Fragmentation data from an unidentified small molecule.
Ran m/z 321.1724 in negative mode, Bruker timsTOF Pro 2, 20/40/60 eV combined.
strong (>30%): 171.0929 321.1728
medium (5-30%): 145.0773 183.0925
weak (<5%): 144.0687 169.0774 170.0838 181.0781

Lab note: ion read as [M-H]-, so M = 321.1724 + 1.0073 = 322.1797 Da.
Neutral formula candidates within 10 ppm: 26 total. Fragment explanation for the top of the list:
C19H22N4O +1.0 ppm, 100%
C16H23FN4O2 -2.6 ppm, 100%
C12H19FN10 +5.8 ppm, 100%
Tie-break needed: C19H22N4O = C12H19FN10 on fragment coverage. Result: C19H22N4O (+1.0 ppm, RDBE 11).
Formulas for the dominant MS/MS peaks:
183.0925 C12H11N2-, loss of C7H10N2O
181.0781 C12H9N2-, loss of C7H12N2O
171.0929 C11H11N2-, loss of C8H10N2O
170.0838 C11H10N2-, loss of C8H11N2O
145.0773 C9H9N2-, loss of C10H12N2O
Identified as Cc1ccc2[nH]c(C3CCCN3C(=O)c3ccc(C)n3C)nc2c1 (molecular formula C19H22N4O).
Why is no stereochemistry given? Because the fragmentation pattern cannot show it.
